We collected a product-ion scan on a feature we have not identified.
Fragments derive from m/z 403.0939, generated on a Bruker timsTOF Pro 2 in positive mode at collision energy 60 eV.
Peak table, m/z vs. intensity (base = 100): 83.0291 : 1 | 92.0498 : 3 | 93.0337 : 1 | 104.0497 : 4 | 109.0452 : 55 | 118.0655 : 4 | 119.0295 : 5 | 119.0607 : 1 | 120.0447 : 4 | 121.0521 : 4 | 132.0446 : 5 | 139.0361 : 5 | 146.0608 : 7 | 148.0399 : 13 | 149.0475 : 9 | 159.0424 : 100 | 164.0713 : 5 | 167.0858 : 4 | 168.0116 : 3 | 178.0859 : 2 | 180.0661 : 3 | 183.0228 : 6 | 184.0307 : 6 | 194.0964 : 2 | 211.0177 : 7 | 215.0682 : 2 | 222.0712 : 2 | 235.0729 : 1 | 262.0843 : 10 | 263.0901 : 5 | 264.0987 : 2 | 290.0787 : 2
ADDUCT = [M+H]+
FORMULA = C17H17F3N2O4S
SMILES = c1(S(N)(=O)=O)ccc(N(C)Cc2ccccc2C(F)(F)F)c(C(=O)OC)c1
